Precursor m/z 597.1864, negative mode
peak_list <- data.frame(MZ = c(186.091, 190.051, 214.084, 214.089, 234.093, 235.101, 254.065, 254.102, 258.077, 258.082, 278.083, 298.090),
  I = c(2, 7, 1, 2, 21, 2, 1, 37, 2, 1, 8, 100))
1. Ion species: [2M-H]-
2. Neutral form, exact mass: 299.0969
3. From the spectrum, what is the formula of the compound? C14H15F2NO4
4. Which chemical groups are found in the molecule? carboxylic acid; amide; methoxy; benzene ring
5. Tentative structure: COCc1cc(NC(=O)C2(C)CC2(F)F)cc(C(=O)O)c1
6. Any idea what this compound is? 3-(2,2-difluoro-1-methylcyclopropaneamido)-5-(methoxymethyl)benzoic acid
7. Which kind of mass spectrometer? Bruker timsTOF Pro 2
8. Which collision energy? 40 eV
9. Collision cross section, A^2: 246.6
